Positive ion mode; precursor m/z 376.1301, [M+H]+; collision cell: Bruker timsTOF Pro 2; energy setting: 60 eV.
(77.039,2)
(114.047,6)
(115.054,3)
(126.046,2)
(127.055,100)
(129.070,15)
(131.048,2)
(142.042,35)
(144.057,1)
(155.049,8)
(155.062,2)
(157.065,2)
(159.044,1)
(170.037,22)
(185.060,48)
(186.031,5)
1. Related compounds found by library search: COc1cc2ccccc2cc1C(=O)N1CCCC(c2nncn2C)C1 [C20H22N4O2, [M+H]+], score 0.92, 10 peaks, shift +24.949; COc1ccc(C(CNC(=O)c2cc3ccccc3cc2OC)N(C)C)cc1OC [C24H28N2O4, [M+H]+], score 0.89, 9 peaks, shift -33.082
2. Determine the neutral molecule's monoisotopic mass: 375.1219
3. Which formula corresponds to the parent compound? C21H17N3O4
4. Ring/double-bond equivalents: 15
5. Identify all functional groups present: ester, amide, methoxy, benzene ring, pyrazole
6. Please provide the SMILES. COC(=O)c1n[nH]c2ccc(NC(=O)c3cc4ccccc4cc3OC)cc12
